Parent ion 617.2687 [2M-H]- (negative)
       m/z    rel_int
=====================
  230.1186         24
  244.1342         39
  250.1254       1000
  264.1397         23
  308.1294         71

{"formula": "C16H20FNO4", "precursor_ion": "C32H39F2N2O8-", "smiles": "C1C(F)CCCC1CNC(=O)c1cccc(OCC(=O)O)c1", "instrument": "Bruker timsTOF Pro 2", "collision_energy": "60 eV", "ccs": "236.9"}
